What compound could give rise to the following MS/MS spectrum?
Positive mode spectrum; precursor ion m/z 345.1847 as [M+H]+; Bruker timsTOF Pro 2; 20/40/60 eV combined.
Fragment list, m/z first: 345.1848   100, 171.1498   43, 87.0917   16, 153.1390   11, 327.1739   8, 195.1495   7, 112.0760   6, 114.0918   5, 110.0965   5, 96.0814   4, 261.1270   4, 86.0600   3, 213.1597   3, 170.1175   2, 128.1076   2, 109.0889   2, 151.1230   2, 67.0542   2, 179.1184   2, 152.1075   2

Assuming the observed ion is [M+H]+, M is 345.1847 - 1.0073 = 344.1774 Da.
50 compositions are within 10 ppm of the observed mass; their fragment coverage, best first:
C16H28N2O4S +1.3 ppm, 100%
C17H21FN6O +3.9 ppm, 100%
C16H26ClFN4O -1.4 ppm, 98%
C14H22F2N6O2 +0.6 ppm, 97%
Candidates C16H28N2O4S and C17H21FN6O share identical fragment coverage; final call C16H28N2O4S (+1.3 ppm, RDBE 4).
Assigned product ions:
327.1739 C16H27N2O3S+, loss of water (H2O)
195.1495 C11H19N2O+, loss of C5H10O3S
171.1498 C9H19N2O+, loss of C7H10O3S
153.1390 C9H17N2+, loss of C7H12O4S
114.0918 C6H12NO+, loss of C10H17NO3S
112.0760 C6H10NO+, loss of C10H19NO3S
110.0965 C7H12N+, loss of C9H17NO4S
96.0814 C6H10N+, loss of C10H19NO4S
87.0917 C4H11N2+, loss of C12H18O4S
Substructure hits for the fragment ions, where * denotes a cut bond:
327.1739 *C1CCCC1N1CCN(C(=O)CS(=O)(=O)C2CCCC2)CC1
195.1495 *CC(=O)N1CCN(C2CCCC2*)CC1
171.1498 *N1CCN(C2CCCC2O)CC1
153.1390 *C1CCCC1N1CCN(*)CC1
Identified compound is 2-(cyclopentanesulfonyl)-1-[4-(2-hydroxycyclopentyl)piperazin-1-yl]ethan-1-one; C16H28N2O4S; N1(C(=O)CS(=O)(=O)C2CCCC2)CCN(C2CCCC2O)CC1
